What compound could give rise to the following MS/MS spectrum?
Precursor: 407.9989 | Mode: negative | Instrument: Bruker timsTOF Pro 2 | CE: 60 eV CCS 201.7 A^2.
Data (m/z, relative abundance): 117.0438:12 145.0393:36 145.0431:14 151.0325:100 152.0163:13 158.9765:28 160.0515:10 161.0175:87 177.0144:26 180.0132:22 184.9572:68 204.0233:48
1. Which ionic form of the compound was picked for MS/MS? [M-H]-
2. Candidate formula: C17H13Cl2N3O3S
3. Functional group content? amide, benzene ring, furan, thiazole, aryl chloride
4. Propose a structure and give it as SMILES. Cc1oc(C(N)=O)cc1-c1csc(NC(=O)Cc2ccc(Cl)c(Cl)c2)n1
